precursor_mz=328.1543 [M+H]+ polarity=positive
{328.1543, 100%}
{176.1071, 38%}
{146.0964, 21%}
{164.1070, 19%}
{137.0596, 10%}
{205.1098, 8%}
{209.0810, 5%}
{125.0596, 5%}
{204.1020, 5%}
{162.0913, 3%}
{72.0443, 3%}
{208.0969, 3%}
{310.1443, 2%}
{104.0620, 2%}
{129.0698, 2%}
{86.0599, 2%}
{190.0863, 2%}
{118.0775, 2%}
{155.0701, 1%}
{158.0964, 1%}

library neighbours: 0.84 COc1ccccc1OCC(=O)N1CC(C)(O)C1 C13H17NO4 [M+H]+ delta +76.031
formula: C19H21NO4
fragments: 205.1098 C12H15NO2+; 176.1071 C11H14NO+; 164.1070 C10H14NO+; 146.0964 C10H12N+; 137.0596 C8H9O2+
smiles: COc1ccccc1OCC(=O)N1CCOC(c2ccccc2)C1
instrument: Orbitrap ID-X
collision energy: 20% (normalized)
